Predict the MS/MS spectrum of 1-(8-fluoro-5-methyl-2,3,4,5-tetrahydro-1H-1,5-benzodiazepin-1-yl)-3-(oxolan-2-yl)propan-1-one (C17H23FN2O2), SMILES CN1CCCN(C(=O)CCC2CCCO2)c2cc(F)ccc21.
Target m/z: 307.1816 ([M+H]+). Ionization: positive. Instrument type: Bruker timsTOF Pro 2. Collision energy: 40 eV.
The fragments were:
abundant (over 30%): 81.070; 85.029; 127.076; 166.091; 181.114 | less abundant (5 to 30%): 79.054; 81.034; 109.065; 138.059; 153.083; 180.105 | low abundance (up to 5%): 77.038
CCS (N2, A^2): 167.9
